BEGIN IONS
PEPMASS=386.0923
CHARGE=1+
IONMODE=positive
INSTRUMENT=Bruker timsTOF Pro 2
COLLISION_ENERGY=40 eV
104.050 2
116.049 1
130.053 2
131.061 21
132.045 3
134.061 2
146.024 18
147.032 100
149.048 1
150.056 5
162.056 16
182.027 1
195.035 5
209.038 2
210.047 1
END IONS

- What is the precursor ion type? [M+H]+
- Elemental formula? C17H15N5O4S
- Top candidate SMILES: COc1cc(C#N)ccc1OCc1nnnn1-c1ccc(S(C)(=O)=O)cc1
